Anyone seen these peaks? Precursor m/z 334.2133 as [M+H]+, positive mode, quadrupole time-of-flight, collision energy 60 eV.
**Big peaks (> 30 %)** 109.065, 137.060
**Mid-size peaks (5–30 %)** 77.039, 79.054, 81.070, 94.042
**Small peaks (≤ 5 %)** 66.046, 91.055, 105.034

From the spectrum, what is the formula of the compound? C18H27N3O3
In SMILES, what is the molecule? COc1ccc(CN2CCC3C(C2)NC(=O)N3C)c(OC(C)C)c1
